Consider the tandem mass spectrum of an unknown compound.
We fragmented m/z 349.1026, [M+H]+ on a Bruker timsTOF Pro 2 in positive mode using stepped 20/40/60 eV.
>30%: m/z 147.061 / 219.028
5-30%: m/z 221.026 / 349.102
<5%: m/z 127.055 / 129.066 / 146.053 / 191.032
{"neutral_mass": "348.0944", "precursor_ion": "C17H18FN2O3S+", "formula": "C17H17FN2O3S", "name": "4-[5-(4-fluorophenyl)-4-methylthiophene-2-carbonyl]morpholine-2-carboxamide", "smiles": "NC(=O)C1CN(C(=O)c2cc(C)c(-c3ccc(F)cc3)s2)CCO1"}
